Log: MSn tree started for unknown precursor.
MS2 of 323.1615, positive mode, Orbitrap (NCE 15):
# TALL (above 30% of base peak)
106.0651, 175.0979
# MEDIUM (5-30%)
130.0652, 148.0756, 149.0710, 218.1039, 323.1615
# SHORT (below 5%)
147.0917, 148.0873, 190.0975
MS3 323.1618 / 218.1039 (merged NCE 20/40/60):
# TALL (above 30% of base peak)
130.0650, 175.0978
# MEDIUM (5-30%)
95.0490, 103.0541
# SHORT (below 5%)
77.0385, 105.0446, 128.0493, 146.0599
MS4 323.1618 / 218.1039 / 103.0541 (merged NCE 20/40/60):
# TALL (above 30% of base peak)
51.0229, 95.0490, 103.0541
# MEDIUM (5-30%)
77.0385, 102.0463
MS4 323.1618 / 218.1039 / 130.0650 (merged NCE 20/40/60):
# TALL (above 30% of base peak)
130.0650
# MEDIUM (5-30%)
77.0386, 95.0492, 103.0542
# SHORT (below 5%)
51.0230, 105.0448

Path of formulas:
C17H19N6O+, minus C7H7N gives C10H12N5O+
{"adduct": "[M+H]+", "formula": "C17H18N6O", "smiles": "O=C(NCCc1ccncc1)NCc1cn(-c2ccccc2)nn1"}
